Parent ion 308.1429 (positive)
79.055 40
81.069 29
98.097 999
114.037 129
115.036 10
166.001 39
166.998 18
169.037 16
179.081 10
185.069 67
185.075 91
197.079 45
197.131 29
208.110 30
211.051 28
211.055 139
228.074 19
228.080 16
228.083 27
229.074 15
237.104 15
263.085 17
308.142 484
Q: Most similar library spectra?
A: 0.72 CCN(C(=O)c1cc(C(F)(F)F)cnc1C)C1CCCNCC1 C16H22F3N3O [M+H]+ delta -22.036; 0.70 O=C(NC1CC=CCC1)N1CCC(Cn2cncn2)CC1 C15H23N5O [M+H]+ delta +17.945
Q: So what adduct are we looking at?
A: [M+H-CH3OH]+
Q: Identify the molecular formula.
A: C16H25N3O3S
Q: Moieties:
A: amide, methoxy, urea, thiophene
Q: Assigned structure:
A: CCNC(=O)c1cc(NC(=O)NCC2(CCOC)CC2)c(C)s1
Q: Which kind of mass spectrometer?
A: Bruker timsTOF Pro 2
Q: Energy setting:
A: 20 eV
Q: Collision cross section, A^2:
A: 179.4
